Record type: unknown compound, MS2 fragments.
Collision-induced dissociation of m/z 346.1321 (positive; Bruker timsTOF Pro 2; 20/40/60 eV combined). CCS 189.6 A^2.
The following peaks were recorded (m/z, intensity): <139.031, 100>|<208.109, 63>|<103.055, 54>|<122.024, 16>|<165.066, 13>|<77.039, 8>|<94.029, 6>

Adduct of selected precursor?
[M+H]+
Proposed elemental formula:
C18H20ClN3O2
Annotation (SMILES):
CC(c1ccc(Cl)cc1)N1CCN(C(=O)c2cc[nH]c(=O)c2)CC1
